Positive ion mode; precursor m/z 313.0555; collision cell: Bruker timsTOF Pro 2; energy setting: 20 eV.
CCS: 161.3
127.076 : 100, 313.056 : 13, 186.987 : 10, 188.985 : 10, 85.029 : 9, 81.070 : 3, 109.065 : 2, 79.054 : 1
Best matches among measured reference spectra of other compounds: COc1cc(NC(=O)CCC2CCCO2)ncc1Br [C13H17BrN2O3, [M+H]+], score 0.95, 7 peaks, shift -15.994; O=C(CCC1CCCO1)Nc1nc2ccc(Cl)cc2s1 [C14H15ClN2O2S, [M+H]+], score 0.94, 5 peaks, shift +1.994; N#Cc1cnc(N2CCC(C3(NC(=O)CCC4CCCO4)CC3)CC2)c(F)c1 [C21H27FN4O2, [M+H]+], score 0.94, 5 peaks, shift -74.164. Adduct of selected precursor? [M+H]+. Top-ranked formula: C13H17BrN2O2. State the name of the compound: N-(5-bromo-4-methylpyridin-2-yl)-3-(oxolan-2-yl)propanamide. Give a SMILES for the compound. Cc1cc(NC(=O)CCC2CCCO2)ncc1Br.
